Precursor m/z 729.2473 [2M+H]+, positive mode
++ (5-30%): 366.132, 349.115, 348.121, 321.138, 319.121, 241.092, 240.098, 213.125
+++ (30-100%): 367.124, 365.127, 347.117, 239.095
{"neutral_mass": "364.1190", "formula": "C18H21ClN2O4", "fragments": "365.127 C18H22ClN2O4+, 319.121 C17H20ClN2O2+, 239.095 C12H16ClN2O+, 213.125 C10H17N2O3+", "groups": "carboxylic acid, amide, benzene ring, piperazine, aryl chloride", "smiles": "O=C(Cc1cccc(Cl)c1)N1CCN(C(=O)C2(C(=O)O)CCC2)CC1", "name": "1-{4-[2-(3-chlorophenyl)acetyl]piperazine-1-carbonyl}cyclobutane-1-carboxylic acid", "instrument": "Bruker timsTOF Pro 2", "collision_energy": "40 eV", "ccs": "251.5"}
